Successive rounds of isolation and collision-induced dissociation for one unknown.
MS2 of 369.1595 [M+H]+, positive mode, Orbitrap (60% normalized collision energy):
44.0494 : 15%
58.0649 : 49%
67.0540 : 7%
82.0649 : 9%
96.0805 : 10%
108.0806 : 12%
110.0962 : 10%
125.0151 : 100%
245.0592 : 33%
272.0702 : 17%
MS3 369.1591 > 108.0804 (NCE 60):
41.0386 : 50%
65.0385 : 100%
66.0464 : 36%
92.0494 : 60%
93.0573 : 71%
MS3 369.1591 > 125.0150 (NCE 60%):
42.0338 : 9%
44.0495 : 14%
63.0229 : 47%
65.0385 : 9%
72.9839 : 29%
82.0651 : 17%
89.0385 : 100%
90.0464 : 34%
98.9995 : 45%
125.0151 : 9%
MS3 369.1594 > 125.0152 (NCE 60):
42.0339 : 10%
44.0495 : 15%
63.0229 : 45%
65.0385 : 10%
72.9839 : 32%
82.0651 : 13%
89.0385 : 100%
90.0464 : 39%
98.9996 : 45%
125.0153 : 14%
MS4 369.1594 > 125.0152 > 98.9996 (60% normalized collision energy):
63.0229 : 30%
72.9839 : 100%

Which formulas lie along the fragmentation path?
C19H22ClN6+ -(C12H12ClN5)-> C7H10N+
C19H22ClN6+ -(C12H16N6)-> C7H6Cl+ -(C2H2)-> C5H4Cl+
{"formula": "C19H21ClN6", "smiles": "CN1CC2CN(c3ncnc4c3cnn4Cc3cccc(Cl)c3)CC2C1"}
